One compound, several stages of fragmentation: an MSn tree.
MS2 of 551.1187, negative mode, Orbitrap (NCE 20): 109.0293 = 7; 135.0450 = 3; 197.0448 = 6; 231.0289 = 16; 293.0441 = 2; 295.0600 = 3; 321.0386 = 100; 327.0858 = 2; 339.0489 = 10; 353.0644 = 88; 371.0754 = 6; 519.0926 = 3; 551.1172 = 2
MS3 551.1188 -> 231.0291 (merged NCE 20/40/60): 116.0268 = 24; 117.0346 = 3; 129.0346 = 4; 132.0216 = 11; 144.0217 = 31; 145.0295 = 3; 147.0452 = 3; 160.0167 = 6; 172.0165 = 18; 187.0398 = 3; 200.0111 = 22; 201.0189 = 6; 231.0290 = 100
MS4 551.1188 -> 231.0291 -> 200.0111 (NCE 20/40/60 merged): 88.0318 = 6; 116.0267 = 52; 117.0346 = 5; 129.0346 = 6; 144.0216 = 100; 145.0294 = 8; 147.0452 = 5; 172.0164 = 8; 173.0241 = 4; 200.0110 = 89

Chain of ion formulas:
C28H23O12- -(C16H16O7)-> C12H7O5- -(CH3O)-> C11H4O4-
adduct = [M-H]-
formula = C28H24O12
name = Monomethyl lithospermate
smiles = COC(=O)C1c2c(C=CC(=O)OC(Cc3ccc(O)c(O)c3)C(=O)O)ccc(O)c2OC1c1ccc(O)c(O)c1
reported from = Salvia miltiorrhiza, Lithospermum erythrorhizon
